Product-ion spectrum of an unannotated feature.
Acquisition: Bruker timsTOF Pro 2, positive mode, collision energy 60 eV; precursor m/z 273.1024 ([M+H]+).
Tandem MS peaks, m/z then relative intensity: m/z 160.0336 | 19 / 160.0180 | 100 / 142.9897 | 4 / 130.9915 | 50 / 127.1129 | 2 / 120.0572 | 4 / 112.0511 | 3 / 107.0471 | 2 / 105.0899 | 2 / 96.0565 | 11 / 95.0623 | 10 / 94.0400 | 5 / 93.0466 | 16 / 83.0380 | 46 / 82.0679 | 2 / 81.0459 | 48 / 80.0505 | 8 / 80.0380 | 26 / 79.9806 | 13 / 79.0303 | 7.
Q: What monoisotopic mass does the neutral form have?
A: 272.0943
Q: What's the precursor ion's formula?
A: C10H17N4O3S+
Q: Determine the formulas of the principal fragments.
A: 160.0180 C4H6N3O2S+, 130.9915 C3H3N2O2S+, 96.0565 C4H6N3+, 81.0459 C4H5N2+, 80.0505 C5H6N+, 80.0380 C4H4N2+, 79.9806 H2NO2S+, 79.0303 C4H3N2+
Q: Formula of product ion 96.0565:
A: C4H6N3+
Q: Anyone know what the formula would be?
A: C10H16N4O3S
Q: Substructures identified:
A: amide, sulfonamide, pyrazole
Q: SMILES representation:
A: C1(NC(=O)Cn2cc(S(N)(=O)=O)cn2)CC(C)C1
Q: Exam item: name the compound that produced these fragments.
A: N-(3-methylcyclobutyl)-2-(4-sulfamoyl-1H-pyrazol-1-yl)acetamide
